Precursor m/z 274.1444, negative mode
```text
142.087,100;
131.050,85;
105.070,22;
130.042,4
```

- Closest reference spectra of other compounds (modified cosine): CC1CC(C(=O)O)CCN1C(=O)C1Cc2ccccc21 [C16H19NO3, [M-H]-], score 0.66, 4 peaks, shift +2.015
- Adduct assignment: [M-H]-
- Possible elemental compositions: C11H22ClN5O (+1.4 ppm), C16H21NO3 (-1.7 ppm), C9H18FN7O2 (+3.9 ppm); 7 CHNOPSFCl formulas within 5 ppm
- What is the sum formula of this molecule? C16H21NO3
- PRECURSOR_FORMULA: C16H20NO3-
- For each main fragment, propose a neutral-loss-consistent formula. 142.087 C7H12NO2-; 131.050 C9H7O-; 105.070 C8H9-
- What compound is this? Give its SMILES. Cc1ccccc1CC(=O)N1CCC(CC(=O)O)CC1
- Instrument: Orbitrap ID-X
- Collision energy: NCE 60
